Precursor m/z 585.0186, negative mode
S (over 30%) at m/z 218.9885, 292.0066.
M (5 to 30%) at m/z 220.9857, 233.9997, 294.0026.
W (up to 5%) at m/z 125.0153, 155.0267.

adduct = [2M-H]-
neutral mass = 293.0125
formula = C10H12ClNO5S
fragments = 233.9997 C8H9ClNO3S-, 218.9885 C8H8ClO3S-
groups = carboxylic acid, methoxy, sulfonamide, benzene ring, aryl chloride
smiles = COc1cc(C)c(S(=O)(=O)NCC(=O)O)cc1Cl
instrument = Bruker timsTOF Pro 2
collision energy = stepped 20/40/60 eV
ccs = 213.4
